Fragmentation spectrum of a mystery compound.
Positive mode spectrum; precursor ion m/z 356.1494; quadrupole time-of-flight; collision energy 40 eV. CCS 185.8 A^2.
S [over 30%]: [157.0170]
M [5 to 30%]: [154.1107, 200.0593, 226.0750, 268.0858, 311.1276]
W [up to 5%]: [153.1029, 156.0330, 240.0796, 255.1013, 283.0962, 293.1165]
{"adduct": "[M+H]+", "neutral_mass": "355.1411", "precursor_ion": "C15H23ClN5O3+", "fragments": "311.1276 C14H20ClN4O2+; 268.0858 C12H15ClN3O2+; 226.0750 C10H13ClN3O+; 200.0593 C8H11ClN3O+; 157.0170 C6H6ClN2O+; 156.0330 C6H7ClN3+", "neutral_losses": "CH3NO (formamide (or NH3 + CO)) to 311.1276", "formula": "C15H22ClN5O3", "rdbe": "7", "groups": "amide, tertiary amine, piperazine, pyrazole, aryl chloride", "name": "3-[4-(4-chloro-1,5-dimethyl-1H-pyrazole-3-carbonyl)piperazin-1-yl]oxolane-3-carboxamide", "smiles": "Cc1c(Cl)c(C(=O)N2CCN(C3(C(N)=O)CCOC3)CC2)nn1C"}
